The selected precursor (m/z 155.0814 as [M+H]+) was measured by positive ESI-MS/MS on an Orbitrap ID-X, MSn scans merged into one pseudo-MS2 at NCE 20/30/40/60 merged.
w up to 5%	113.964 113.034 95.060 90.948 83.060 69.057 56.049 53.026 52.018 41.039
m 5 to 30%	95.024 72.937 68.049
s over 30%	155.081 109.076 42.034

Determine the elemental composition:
C7H10N2O2
Can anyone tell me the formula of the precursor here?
C7H11N2O2+
SMILES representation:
Cc1n[nH]c(C)c1CC(=O)O
